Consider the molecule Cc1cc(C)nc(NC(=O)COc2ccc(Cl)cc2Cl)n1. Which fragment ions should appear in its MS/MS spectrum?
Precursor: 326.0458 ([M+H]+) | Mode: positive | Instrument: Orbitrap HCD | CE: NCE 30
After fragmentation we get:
Medium [5 to 30%]: 124.0865 140.0008 164.0818 168.0322 185.1073 326.0470
Tall [over 30%]: 123.0788 165.0897
